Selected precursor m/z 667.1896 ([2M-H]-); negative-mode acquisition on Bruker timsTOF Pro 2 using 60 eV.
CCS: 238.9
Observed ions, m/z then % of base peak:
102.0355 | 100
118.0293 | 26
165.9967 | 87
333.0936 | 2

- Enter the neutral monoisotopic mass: 334.0987
- Neutral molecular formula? C16H18N2O4S
- Precursor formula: C32H35N4O8S2-
- What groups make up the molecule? carboxylic acid, nitrile, sulfonamide, benzene ring, pyrrolidine
- Annotated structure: N#Cc1ccccc1S(=O)(=O)N1C(C(=O)O)CC2CCCCC21
- Name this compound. (2S,3aS,7aS)-1-(2-cyanobenzenesulfonyl)-octahydro-1H-indole-2-carboxylic acid
